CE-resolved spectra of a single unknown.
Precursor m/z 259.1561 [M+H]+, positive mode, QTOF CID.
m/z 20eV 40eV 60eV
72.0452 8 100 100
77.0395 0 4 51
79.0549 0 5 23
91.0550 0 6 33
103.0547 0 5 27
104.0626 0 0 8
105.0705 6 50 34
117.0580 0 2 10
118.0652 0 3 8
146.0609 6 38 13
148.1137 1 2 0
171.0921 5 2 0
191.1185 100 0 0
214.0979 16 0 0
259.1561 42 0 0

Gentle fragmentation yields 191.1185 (C11H15N2O+) as the main ion, while stronger fragmentation makes 72.0452 (C3H6NO+) the main ion.
Peak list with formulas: 214.0979 C12H12N3O+; 191.1185 C11H15N2O+; 146.0609 C9H8NO+; 117.0580 C8H7N+; 105.0705 C8H9+; 103.0547 C8H7+; 91.0550 C7H7+; 79.0549 C6H7+
Which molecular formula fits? C14H18N4O
Report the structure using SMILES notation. CN(C)C(=O)NCc1cccc(Cn2ccnc2)c1
Proper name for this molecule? 1-({3-[(1H-imidazol-1-yl)methyl]phenyl}methyl)-3,3-dimethylurea
